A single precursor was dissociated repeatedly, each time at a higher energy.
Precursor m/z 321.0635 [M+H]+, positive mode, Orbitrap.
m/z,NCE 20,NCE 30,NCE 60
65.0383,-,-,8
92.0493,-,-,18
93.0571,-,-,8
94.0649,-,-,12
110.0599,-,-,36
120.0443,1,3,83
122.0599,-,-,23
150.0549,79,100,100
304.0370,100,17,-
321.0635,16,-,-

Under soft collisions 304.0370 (C15H11ClNO4+) leads; under hard collisions 150.0549 (C8H8NO2+) leads.
1. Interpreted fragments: 304.0370 C15H11ClNO4+; 150.0549 C8H8NO2+; 122.0599 C7H8NO+; 120.0443 C7H6NO+; 110.0599 C6H8NO+; 94.0649 C6H8N+; 92.0493 C6H6N+
2. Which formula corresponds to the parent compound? C15H13ClN2O4
3. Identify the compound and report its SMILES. Clc1ccc(OCc2ncccc2C(=O)OC)c(C(N)=O)c1
